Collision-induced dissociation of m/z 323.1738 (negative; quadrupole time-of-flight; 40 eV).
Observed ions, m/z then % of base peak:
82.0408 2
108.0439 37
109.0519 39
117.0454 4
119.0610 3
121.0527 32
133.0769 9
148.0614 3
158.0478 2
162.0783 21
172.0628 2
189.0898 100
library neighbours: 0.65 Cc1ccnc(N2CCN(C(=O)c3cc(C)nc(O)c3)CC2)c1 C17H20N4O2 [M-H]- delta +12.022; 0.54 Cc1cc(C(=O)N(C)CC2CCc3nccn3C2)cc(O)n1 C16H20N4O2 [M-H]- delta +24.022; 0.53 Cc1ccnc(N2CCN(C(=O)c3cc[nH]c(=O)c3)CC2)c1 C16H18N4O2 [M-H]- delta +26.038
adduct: [M-H]-
formula: C16H20N8
fragments: 189.0898 C8H9N6-, 162.0783 C7H8N5-, 133.0769 C8H9N2-, 119.0610 C7H7N2-, 117.0454 C7H5N2-
smiles: Cc1cc(N)n(-c2cc(N3CCCCC3c3ncc[nH]3)ncn2)n1
